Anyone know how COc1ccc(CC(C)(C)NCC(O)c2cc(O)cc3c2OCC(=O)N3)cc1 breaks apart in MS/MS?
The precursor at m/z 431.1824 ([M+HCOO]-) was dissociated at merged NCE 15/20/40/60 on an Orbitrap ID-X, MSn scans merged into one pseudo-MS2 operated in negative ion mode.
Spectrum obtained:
[385.1756;100 [C21H25N2O5-] 343.1651;38 [C19H23N2O4-] 151.0269;30 [C7H5NO3-] 206.0451;15 [C10H8NO4-] 175.0268;11 [C9H5NO3-] 190.0503;10 [C10H8NO3-] 192.0295;10 [C9H6NO4-] 152.0347;9 [C7H6NO3-]]
